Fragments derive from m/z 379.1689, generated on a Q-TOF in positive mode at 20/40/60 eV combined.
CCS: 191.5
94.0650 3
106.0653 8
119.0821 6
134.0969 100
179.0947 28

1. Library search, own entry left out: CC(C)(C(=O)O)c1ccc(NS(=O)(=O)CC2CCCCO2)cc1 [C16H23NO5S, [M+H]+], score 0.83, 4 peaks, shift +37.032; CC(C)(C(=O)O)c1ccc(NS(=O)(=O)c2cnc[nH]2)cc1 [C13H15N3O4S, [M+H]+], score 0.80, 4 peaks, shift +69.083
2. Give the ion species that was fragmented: [M+NH4]+
3. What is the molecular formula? C19H23NO4S
4. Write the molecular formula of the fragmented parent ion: C19H27N2O4S+
5. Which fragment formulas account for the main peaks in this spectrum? 179.0947 C10H13NO2+; 134.0969 C9H12N+
6. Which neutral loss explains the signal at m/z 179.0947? C9H14NO2S
7. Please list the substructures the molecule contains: carboxylic acid; aniline nitrogen; sulfonamide; benzene ring
8. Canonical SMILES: Cc1cc(C)c(S(=O)(=O)Nc2ccc(C(C)(C)C(=O)O)cc2)c(C)c1
